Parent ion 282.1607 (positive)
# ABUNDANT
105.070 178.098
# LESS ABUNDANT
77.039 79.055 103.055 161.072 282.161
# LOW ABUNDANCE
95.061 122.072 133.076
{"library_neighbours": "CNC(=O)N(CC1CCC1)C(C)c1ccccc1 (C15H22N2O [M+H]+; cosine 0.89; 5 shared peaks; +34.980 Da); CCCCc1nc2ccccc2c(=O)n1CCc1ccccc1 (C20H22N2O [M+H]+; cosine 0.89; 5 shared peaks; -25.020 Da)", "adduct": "[M+H]+", "formula": "C17H19N3O", "fragments": "178.098 C9H12N3O+; 105.070 C8H9+; 77.039 C6H5+", "diagnostic_ions": "77.039 = phenyl", "groups": "lactam, benzene ring, pyridine", "smiles": "CC(Nc1ccc(N2CCCC2=O)cn1)c1ccccc1", "instrument": "Bruker timsTOF Pro 2", "collision_energy": "20/40/60 eV combined", "ccs": "169.0"}
